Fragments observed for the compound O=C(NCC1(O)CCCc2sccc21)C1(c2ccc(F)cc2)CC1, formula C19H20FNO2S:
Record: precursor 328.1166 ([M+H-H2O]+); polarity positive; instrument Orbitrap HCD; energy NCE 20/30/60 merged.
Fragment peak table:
<productMz>109.044 115.054 133.044 135.060 149.042 163.055 180.082 328.117</productMz>
<i>46 261 84 999 34 184 37 601</i>
